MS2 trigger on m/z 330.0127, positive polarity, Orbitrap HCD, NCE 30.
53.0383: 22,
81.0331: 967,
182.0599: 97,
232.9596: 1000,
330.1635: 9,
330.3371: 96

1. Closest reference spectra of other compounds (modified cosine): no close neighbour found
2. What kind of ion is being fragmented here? [M+H]+
3. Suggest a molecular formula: C16H12BrNO2
4. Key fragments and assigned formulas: 232.9596 C11H6BrO+; 182.0599 C12H8NO+; 81.0331 C5H5O+
5. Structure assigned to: 5-bromo-N-(2-furylmethyl)-1-naphthamide
6. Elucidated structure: O=C(NCc1ccco1)c1cccc2c(Br)cccc12
